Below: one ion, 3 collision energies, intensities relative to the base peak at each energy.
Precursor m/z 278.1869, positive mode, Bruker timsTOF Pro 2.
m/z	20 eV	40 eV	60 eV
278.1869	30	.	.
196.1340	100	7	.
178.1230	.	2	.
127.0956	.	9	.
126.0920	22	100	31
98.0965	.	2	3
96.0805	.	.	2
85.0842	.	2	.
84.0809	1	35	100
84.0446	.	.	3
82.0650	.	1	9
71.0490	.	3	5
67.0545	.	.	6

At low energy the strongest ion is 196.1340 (C11H18NO2+), but at high energy 84.0809 (C5H10N+) outgrows it.
Adduct	[M+H]+
Fragments	196.1340 C11H18NO2+, 126.0920 C7H12NO+, 84.0809 C5H10N+
Formula	C15H23N3O2
Smiles	Cc1nccn1CC1CCCN1C(=O)CC1(O)CCC1
